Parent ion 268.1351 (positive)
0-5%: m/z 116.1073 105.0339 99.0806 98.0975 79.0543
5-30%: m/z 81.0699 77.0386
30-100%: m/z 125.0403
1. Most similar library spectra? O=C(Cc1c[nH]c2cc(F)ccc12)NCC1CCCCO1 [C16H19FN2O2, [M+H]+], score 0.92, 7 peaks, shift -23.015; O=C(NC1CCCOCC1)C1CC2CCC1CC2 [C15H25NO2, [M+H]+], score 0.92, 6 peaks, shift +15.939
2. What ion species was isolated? [M+H]+
3. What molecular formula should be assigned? C14H18FNO3
4. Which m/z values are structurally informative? 77.0386 = phenyl
5. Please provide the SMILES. O=C(Cc1ccc(O)c(F)c1)NCC1CCCOC1
6. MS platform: Bruker timsTOF Pro 2
7. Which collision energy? 40 eV
8. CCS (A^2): 162.9
